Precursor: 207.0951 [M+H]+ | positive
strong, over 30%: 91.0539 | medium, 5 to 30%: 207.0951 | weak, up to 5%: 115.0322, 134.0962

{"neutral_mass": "206.0878", "formula": "C11H14N2S", "fragments": "134.0962 C9H12N+; 115.0322 C4H7N2S+; 91.0539 C7H7+", "neutral_losses": "C7H8 (toluene) to 115.0322", "smiles": "N1=C(SC)N(Cc2ccccc2)CC1", "instrument": "Orbitrap ID-X", "collision_energy": "NCE 30"}
